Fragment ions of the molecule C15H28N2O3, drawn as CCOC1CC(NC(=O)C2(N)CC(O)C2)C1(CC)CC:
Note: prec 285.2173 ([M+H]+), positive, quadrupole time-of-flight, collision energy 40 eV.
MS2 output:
strong (>30%): 109.1016 [C8H13+] 126.1282 [C8H16N+]
medium (5-30%): 79.0547 [C6H7+] 81.0702 [C6H9+] 85.0651 [C5H9O+] 86.0604 [C4H8NO+] 96.0446 [C5H6NO+] 99.0810 [C6H11O+]
